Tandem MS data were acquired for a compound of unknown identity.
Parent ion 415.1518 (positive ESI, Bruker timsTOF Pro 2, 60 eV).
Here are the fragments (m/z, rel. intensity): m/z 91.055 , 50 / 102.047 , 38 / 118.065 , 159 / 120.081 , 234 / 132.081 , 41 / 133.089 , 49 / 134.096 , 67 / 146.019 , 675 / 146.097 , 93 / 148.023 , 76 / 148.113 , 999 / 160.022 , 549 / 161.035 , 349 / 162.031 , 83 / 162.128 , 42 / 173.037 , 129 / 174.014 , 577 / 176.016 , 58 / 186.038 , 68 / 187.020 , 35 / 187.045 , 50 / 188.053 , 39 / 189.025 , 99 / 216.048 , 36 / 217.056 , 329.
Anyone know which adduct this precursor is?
[M+H]+
Best-matching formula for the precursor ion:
C22H27N2O2S2+
Main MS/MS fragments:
217.056 C12H11NOS+; 174.014 C10H6OS+; 160.022 C9H6NS+; 148.113 C10H14N+; 146.019 C9H6S+
Identify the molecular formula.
C22H26N2O2S2
Total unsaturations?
11
Identify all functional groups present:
amide, aniline nitrogen, benzene ring, thiophene
Structure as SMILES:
CCN(CCNC(=O)c1sc2ccccc2c1CS(C)=O)c1ccccc1C
